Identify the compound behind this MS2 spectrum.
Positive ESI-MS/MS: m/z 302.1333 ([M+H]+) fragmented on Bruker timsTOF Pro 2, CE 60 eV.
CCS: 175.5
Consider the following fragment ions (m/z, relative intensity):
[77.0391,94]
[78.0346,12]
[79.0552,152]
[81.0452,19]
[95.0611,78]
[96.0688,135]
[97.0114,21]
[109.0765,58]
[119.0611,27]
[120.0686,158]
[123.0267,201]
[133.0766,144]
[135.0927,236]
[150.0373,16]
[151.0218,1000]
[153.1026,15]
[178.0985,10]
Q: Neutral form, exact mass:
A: 301.1249
Q: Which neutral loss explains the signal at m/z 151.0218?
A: C8H13N3
Q: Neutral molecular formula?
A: C16H19N3OS
Q: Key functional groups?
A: amide; thiophene; imidazole
Q: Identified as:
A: N-{2-methyl-5H,6H,7H,8H-imidazo[1,2-a]pyridin-6-yl}-4H,5H,6H-cyclopenta[b]thiophene-2-carboxamide
Q: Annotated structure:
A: Cc1cn2c(n1)CCC(NC(=O)c1cc3c(s1)CCC3)C2
